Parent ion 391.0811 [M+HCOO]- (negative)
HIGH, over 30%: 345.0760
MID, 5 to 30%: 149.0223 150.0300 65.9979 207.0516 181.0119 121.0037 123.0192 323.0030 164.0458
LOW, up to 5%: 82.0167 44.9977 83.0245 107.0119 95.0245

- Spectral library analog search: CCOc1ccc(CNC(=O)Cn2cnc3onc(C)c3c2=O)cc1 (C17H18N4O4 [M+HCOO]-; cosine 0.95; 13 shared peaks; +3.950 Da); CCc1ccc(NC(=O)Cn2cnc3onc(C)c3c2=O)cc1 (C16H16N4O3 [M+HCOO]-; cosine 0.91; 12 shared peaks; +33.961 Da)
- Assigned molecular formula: C16H15ClN4O3
- Fragment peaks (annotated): 345.0760 C16H14ClN4O3-, 207.0516 C8H7N4O3-, 164.0458 C7H6N3O2-, 121.0037 C5HN2O2-
- Which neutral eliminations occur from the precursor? CH2O2 (formic acid from the adduct) to 345.0760
- In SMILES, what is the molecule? c12ncn(CC(=O)NCCc3ccccc3Cl)c(=O)c1c(C)no2
- State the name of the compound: N-[2-(2-CHLOROPHENYL)ETHYL]-2-{3-METHYL-4-OXO-4H,5H-[1,2]OXAZOLO[5,4-D]PYRIMIDIN-5-YL}ACETAMIDE
- MS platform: Orbitrap ID-X
- Collision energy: stepped or merged NCE 15/20/60
